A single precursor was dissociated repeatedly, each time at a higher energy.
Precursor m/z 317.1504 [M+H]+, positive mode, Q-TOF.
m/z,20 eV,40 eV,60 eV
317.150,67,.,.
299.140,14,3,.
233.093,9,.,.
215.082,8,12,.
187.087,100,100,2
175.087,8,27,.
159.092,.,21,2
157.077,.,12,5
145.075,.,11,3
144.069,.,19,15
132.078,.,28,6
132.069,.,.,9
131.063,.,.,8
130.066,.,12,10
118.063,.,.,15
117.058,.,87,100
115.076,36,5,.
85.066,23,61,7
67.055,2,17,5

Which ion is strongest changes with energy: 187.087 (C11H11N2O+) at the low end, 117.058 (C8H7N+) at the high end.
Label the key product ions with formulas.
299.140 C17H19N2O3+; 215.082 C12H11N2O2+; 187.087 C11H11N2O+; 175.087 C10H11N2O+; 159.092 C10H11N2+; 157.077 C10H9N2+; 145.075 C9H9N2+; 144.069 C9H8N2+
Give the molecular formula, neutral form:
C17H20N2O4
SMILES:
Cc1cnc(-c2ccccc2NC(=O)COCC2CCCO2)o1
